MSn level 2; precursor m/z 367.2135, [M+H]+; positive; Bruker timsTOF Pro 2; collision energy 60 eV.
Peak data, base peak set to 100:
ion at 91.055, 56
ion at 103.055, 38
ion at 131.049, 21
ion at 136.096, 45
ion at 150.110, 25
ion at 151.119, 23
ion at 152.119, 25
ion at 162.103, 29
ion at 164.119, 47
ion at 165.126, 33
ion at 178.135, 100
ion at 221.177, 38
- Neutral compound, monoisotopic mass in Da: 366.2056
- Based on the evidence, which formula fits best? C21H26N4O2
- What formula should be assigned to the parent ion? C21H27N4O2+
- Report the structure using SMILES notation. Cc1cc(N2CCN(C(=O)C3Cc4ccccc4O3)CC2)nc(C(C)C)n1
